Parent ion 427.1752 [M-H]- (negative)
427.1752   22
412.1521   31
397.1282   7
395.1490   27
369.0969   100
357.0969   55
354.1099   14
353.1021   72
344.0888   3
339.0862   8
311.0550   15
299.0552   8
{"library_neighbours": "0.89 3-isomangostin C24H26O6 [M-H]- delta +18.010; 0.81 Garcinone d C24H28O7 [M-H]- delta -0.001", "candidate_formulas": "C14H26F2N6O7 (-1.5 ppm), C24H28O7 (-2.4 ppm), C12H25F5N6O5 (+4.2 ppm); 78 CHNOPSFCl formulas within 5 ppm", "formula": "C24H28O7", "neutral_losses": "CH3 (a methyl radical) to 412.1521; CH4O (methanol) to 395.1490", "class": "Benzopyrans", "np_class": "Shikimates and Phenylpropanoids; Xanthones; Plant xanthones", "smiles": "COc1c(O)cc2oc3cc(O)c(CCC(C)(C)O)c(O)c3c(=O)c2c1CC=C(C)C", "name": "Cratoxylone", "main_family": "Clusiaceae", "instrument": "Orbitrap ID-X", "collision_energy": "NCE 45"}
